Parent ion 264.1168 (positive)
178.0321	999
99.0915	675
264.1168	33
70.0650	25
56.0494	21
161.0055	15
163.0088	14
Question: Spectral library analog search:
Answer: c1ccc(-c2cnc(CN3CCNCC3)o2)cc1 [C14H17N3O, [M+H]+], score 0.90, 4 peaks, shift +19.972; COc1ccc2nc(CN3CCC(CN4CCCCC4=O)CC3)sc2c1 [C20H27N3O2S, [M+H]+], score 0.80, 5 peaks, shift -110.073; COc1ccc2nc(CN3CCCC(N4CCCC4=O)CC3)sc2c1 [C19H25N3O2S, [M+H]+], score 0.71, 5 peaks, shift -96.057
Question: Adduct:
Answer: [M+H]+
Question: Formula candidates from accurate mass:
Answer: C13H17N3OS (+1.1 ppm), C12H19ClFNO2 (+2.6 ppm), C8H12F3N7 (-4.2 ppm); 6 CHNOPSFCl formulas within 5 ppm
Question: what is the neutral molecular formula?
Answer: C13H17N3OS
Question: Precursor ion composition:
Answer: C13H18N3OS+
Question: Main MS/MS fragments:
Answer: 178.0321 C9H8NOS+, 99.0915 C5H11N2+
Question: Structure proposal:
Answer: COc1ccc2nc(CN3CCNCC3)sc2c1
Question: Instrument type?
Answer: Orbitrap ID-X
Question: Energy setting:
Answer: NCE 30%
